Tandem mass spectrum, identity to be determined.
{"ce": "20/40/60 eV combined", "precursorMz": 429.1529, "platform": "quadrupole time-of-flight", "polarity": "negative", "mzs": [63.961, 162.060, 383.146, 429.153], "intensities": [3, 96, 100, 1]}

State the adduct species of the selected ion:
[M+HCOO]-
Formula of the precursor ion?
C19H29N2O5S2-
Which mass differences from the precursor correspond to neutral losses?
CH2O2 (formic acid from the adduct) to 383.146
Suggest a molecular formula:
C18H28N2O3S2
Exam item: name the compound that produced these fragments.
6-methyl-1,1-dioxo-N-{[1-(thiophen-2-yl)cyclohexyl]methyl}-1lambda6,4-thiazepane-4-carboxamide
Write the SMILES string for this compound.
c1csc(C2(CNC(=O)N3CCS(=O)(=O)CC(C)C3)CCCCC2)c1
